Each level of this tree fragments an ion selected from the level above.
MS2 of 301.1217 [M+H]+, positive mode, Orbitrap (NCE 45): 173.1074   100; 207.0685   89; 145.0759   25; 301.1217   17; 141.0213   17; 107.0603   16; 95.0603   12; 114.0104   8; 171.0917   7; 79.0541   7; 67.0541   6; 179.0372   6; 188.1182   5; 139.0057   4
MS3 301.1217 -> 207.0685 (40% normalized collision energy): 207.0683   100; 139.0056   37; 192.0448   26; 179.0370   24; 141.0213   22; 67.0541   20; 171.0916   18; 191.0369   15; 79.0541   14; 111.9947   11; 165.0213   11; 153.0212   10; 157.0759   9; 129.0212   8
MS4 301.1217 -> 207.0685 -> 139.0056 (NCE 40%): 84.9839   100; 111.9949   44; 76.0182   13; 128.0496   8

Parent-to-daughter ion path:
C16H18ClN4+ -(C5H6N2)-> C11H12ClN2+ -(C5H8)-> C6H4ClN2+
Formula: C16H17ClN4
Smiles: Clc1cnccc1N1CCC2CN(c3ccccn3)CC21
